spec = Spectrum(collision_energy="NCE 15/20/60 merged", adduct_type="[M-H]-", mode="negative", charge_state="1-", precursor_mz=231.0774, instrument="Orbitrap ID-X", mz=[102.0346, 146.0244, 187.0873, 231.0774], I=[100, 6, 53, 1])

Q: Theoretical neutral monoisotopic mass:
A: 232.0848
Q: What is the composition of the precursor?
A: C12H11N2O3-
Q: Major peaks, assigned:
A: 187.0873 C11H11N2O-
Q: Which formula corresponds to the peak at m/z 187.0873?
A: C11H11N2O-
Q: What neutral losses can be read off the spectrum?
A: CO2 (carbon dioxide) to 187.0873
Q: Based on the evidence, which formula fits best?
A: C12H12N2O3
Q: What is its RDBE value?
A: 8
Q: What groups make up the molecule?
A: carboxylic acid; benzene ring
Q: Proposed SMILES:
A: CC(C)n1nc(C(=O)O)c2ccccc2c1=O
